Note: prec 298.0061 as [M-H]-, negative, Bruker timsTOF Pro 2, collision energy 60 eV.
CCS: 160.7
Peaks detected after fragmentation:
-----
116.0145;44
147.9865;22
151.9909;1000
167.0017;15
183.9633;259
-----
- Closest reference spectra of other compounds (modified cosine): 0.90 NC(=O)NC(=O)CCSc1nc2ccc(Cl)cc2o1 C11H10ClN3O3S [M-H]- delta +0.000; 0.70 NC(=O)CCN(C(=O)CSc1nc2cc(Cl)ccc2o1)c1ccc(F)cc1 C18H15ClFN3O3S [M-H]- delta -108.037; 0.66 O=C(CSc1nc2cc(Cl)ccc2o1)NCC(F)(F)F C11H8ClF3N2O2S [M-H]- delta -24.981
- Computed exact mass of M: 299.0131
- Suggest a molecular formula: C11H10ClN3O3S
- Main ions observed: 183.9633 C7H3ClNOS-, 151.9909 C7H3ClNO-, 116.0145 C7H2NO-
- Calc. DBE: 8
- Present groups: amide, imide, urea, thioether, benzene ring, aryl chloride
- What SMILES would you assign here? c1cc2oc(SCCC(=O)NC(N)=O)nc2cc1Cl
- Identified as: {3-[(5-chloro-1,3-benzoxazol-2-yl)sulfanyl]propanoyl}urea
